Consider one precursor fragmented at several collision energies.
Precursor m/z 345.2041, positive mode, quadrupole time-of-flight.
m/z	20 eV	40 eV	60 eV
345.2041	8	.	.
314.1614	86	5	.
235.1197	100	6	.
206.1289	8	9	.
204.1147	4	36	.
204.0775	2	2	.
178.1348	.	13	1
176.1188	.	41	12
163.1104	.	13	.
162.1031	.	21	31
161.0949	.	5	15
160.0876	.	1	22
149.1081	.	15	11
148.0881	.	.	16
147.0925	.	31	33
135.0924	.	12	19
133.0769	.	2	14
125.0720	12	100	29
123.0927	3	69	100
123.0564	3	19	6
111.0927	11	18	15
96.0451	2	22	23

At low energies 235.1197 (C11H15N4O2+) dominates the spectrum; 123.0927 (C7H11N2+) does so at high energies.
adduct	[M+H]+
fragments	314.1614 C16H20N5O2+; 235.1197 C11H15N4O2+; 204.1147 C11H14N3O+; 178.1348 C10H16N3+; 176.1188 C10H14N3+; 162.1031 C9H12N3+; 160.0876 C9H10N3+; 149.1081 C9H13N2+
formula	C17H24N6O2
smiles	Cc1nn(C)c(C)c1C1C(NCc2nc(C3CC3)no2)CC(=O)N1C
